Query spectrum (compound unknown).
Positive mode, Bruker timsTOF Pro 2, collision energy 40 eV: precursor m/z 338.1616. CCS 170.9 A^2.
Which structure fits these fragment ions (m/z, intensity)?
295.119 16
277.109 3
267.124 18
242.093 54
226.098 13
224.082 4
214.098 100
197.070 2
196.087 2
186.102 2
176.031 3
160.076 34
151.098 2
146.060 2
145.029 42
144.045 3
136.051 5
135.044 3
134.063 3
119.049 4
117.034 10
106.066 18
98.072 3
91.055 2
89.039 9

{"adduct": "[M+H]+", "formula": "C18H19N5O2", "groups": "amide, lactam, nitrile, benzene ring, pyrazole", "smiles": "c1ccc2c(c1)C(=O)N(C)CC2C(=O)Nc1cc(C)n(CCC#N)n1"}
